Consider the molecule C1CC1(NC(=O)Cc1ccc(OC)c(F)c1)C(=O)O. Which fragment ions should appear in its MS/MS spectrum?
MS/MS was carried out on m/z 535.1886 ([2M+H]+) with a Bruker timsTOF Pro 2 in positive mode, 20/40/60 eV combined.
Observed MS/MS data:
[
	102.0543,8
	139.0555,36
	147.0682,11
	268.0979,100
]
CCS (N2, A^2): 215.7
